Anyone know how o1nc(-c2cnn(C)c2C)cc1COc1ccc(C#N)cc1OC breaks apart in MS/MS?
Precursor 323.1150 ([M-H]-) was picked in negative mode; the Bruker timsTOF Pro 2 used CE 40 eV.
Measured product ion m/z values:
LARGE: m/z 159.0189
MEDIUM: m/z 279.0890	159.0321	134.0243
SMALL: m/z 308.0917	293.0793	293.0686	278.0547	265.0764	193.0616	187.0231	161.0410	158.0247	147.0410	130.0250	105.0205
Ion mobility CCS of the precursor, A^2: 183.7
